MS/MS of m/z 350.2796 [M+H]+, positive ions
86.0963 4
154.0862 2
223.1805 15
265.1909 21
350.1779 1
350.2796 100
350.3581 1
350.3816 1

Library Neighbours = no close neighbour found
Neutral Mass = 349.2729
Candidate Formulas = C15H36ClN7 (+0.7 ppm), C20H35N3O2 (-1.7 ppm), C13H32FN9O (+2.7 ppm), C13H35N9S (-3.7 ppm)
Formula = C20H35N3O2
Precursor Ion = C20H36N3O2+
Fragments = 265.1909 C15H25N2O2+; 223.1805 C13H23N2O+; 86.0963 C5H12N+
Neutral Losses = C5H11N (piperidine) to 265.1909
Smiles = C1CCCCC1(CNC(=O)N1C2CCC1CC(O)C2)N1CCCCC1
Instrument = Orbitrap ID-X
Collision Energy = NCE 20%
